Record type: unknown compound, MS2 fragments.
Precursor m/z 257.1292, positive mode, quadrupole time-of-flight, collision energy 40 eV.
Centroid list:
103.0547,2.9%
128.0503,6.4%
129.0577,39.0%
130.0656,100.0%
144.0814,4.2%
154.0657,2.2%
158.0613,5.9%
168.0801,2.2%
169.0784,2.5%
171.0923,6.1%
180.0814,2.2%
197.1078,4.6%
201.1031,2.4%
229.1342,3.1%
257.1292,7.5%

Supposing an [M+H]+ ion, M works out to 257.1292 - 1.0073 = 256.1219 Da.
With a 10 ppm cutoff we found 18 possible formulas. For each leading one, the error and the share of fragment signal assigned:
C6H18FN6O2P +2.5 ppm, 78%
C15H16N2O2 +2.9 ppm, 94%
C8H13FN8O +8.9 ppm, 89%
The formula C15H16N2O2 best accounts for the observed fragments, at +2.9 ppm and RDBE 9.
Interpretation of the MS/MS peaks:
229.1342 C14H17N2O+, loss of carbon monoxide (CO)
197.1078 C13H13N2+, loss of C2H4O2
171.0923 C11H11N2+, loss of C4H6O2
158.0613 C10H8NO+, loss of C5H9NO
130.0656 C9H8N+, loss of C6H9NO2
129.0577 C9H7N+, loss of C6H10NO2
128.0503 C9H6N+, loss of C6H11NO2
Substructure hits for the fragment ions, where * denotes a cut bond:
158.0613 *C(=O)c1ccnc2ccccc12
130.0656 *c1ccnc2ccccc12
129.0577 *c1ccnc2ccccc12
128.0503 *c1ccnc2ccccc12
Annotation: COC1CCN(C(=O)c2ccnc3ccccc23)C1, C15H16N2O2
Caveat: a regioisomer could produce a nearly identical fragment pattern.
